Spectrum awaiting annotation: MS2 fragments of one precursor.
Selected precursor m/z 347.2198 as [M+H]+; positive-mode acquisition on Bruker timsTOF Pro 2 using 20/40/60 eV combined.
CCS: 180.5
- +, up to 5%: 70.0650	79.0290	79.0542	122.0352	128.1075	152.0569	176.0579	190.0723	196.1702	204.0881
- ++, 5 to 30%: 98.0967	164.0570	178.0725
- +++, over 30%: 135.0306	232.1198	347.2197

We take [M+H]+, so the intact neutral weighs 347.2198 - 1.0073 = 346.2125 Da.
28 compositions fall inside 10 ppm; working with C17H26N6O2 (+2.3 ppm; RDBE 8).
Proposed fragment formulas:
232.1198 C11H14N5O+, loss of C6H13NO
204.0881 C9H10N5O+, loss of C8H17NO
178.0725 C7H8N5O+, loss of C10H19NO
164.0570 C6H6N5O+, loss of C11H21NO
135.0306 C5H3N4O+, loss of C12H24N2O
128.1075 C7H14NO+, loss of C10H13N5O
98.0967 C6H12N+, loss of C11H15N5O2
Fragment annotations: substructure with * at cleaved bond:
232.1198 *CC1CCN(c2nc(=O)c3cn[nH]c3[nH]2)CC1
204.0881 *CCN(CC*)c1nc(=O)c2cn[nH]c2[nH]1
135.0306 *c1nc(=O)c2cn[nH]c2[nH]1
128.1075 *CN1CC(C)OC(C)C1
These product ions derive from CC1CN(CC2CCN(c3nc(=O)c4cn[nH]c4[nH]3)CC2)CC(C)O1, molecular formula C17H26N6O2.
